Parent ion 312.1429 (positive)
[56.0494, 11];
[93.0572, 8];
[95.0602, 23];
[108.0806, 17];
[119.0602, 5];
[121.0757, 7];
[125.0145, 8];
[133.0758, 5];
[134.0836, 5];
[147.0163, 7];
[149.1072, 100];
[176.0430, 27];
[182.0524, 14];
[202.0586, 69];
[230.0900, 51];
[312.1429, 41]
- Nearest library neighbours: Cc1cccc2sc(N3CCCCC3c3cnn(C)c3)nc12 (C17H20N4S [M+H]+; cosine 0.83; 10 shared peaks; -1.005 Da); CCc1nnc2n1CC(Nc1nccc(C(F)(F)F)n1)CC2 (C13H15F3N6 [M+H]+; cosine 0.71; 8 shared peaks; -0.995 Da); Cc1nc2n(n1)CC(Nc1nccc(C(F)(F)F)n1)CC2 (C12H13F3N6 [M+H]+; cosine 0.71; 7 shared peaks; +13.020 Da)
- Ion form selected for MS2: [M+H]+
- Neutral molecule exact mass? 311.1358
- Possible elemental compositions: C14H16F3N5 (-0.5 ppm), C9H22N5O5P (-0.7 ppm), C11H23ClFN5S (+3.1 ppm), C13H20F3NO4 (+3.8 ppm), C19H21NOS (+4.0 ppm); 12 CHNOPSFCl formulas within 5 ppm
- Which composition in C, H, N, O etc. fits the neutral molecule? C14H16F3N5
- Precursor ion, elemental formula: C14H17F3N5+
- Label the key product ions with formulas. 230.0900 C10H11F3N3+; 202.0586 C8H7F3N3+; 149.1072 C9H13N2+
- Precursor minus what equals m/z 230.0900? C4H6N2
- Connectivity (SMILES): n1cnc(N2CCCCC2c2cnn(C)c2)cc1C(F)(F)F
- Which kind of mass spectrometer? Orbitrap ID-X, MSn scans merged into one pseudo-MS2
- Which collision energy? stepped or merged NCE 20/30/40/60
